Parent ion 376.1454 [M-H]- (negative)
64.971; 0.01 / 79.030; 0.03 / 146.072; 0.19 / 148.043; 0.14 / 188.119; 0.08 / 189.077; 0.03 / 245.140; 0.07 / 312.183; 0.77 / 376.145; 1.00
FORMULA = C17H23N5O3S
PRECURSOR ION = C17H22N5O3S-
FRAGMENTS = 148.043 C5H10NO2S-, 146.072 C8H8N3-, 79.030 C4H3N2-
SMILES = Cn1ncc(C(=O)N2CC(S(=O)(=O)NC3CCCC3)C2)c1-n1cccc1
INSTRUMENT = Bruker timsTOF Pro 2
COLLISION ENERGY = 20 eV
CCS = 193.9
